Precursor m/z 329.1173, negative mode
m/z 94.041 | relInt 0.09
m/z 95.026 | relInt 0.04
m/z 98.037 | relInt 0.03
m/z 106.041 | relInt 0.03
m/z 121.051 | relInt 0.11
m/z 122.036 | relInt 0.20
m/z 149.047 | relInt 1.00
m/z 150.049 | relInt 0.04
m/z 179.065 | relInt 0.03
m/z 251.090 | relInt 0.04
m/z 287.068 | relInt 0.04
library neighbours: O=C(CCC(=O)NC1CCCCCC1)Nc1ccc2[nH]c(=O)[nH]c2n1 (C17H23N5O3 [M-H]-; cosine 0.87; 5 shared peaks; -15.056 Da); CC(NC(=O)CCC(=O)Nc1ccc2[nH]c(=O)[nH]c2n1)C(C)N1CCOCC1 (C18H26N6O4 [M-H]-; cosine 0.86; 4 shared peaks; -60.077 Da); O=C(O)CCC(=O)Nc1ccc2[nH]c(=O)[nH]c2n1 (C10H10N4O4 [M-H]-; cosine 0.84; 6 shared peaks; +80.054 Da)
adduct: [M-H]-
neutral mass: 330.1247
candidate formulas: C13H24ClFO6 (+0.1 ppm), C17H19ClN4O (-0.5 ppm), C11H20F2N2O7 (+2.2 ppm), C13H27ClO5S (-6.7 ppm); 62 CHNOPSFCl formulas within 10 ppm
formula: C17H19ClN4O
precursor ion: C17H18ClN4O-
fragments: 287.068 C14H12ClN4O-; 179.065 C11H12Cl-; 149.047 C6H5N4O-; 121.051 C5H5N4-; 94.041 C4H4N3-
rdbe: 10
smiles: CC1CC(C(=O)NCc2nccc(N)n2)(c2cccc(Cl)c2)C1
instrument: Bruker timsTOF Pro 2
collision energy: 40 eV
ccs: 183.7
